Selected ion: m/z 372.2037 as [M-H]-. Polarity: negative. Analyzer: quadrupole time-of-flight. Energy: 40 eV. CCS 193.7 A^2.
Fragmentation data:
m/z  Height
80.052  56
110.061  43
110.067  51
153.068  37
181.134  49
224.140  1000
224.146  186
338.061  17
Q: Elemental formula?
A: C19H27N5O3
Q: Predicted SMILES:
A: NC(=O)Nc1ccc(CNC(=O)C2CCN(C(=O)N3CCCC3)CC2)cc1
